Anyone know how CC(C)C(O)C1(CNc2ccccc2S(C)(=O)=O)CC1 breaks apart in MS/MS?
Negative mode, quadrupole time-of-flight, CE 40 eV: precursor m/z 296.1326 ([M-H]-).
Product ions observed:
78.9860 13 CH3O2S-
91.0437 2 C6H5N-
92.0505 5 C6H6N-
107.0374 8
108.0455 3
118.0673 3
155.0040 50 C6H5NO2S-
170.0284 100 C7H8NO2S-
180.0112 3
224.0756 7 C11H14NO2S-
Ion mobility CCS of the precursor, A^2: 168.8
